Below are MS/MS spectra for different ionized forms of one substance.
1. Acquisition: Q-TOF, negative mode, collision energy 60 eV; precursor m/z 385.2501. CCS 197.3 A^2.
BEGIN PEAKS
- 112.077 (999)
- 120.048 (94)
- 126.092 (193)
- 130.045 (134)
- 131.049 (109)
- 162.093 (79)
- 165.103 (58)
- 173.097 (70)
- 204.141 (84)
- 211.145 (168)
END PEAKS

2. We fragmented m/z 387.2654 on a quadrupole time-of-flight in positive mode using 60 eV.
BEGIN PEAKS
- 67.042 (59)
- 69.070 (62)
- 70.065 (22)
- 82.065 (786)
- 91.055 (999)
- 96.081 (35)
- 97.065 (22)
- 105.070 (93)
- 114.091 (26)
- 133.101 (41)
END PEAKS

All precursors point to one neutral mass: 386.2574 from 385.2501 as [M-H]-; 386.2581 from 387.2654 as [M+H]+.
Formula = C23H34N2O3
Fragments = from the [M+H]+ precursor, 105.070 C8H9+, 91.055 C7H7+, 82.065 C5H8N+, 69.070 C5H9+, 67.042 C4H5N+
Smiles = CC(C)C(CC(=O)N1CCC(O)(CNC(=O)C2(C)CCC2)C1)c1ccccc1
